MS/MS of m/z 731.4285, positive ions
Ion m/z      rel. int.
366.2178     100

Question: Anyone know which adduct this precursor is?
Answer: [2M+H]+
Question: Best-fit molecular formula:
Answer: C22H27N3O2
Question: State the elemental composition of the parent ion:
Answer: C44H55N6O4+
Question: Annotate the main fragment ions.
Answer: 366.2178 C22H28N3O2+
Question: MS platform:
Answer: Bruker timsTOF Pro 2
Question: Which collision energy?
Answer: 20 eV
Question: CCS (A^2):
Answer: 273.5
